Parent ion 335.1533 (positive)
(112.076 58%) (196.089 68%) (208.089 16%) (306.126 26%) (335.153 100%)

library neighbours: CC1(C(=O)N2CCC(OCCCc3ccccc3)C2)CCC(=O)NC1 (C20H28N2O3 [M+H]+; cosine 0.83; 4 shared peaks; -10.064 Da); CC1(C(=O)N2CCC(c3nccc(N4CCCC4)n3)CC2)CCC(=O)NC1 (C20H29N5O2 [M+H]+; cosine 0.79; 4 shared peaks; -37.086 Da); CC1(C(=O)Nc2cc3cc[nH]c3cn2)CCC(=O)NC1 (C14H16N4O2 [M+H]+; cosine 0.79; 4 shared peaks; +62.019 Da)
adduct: [M+H]+
formula: C18H23ClN2O2
fragments: 306.126 C17H21ClNO2+; 208.089 C12H15ClN+; 196.089 C11H15ClN+; 112.076 C6H10NO+
rdbe: 8
smiles: CC1(C(=O)N2CCC(c3cccc(Cl)c3)CC2)CCC(=O)NC1
instrument: Bruker timsTOF Pro 2
collision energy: 20 eV
ccs: 182.8
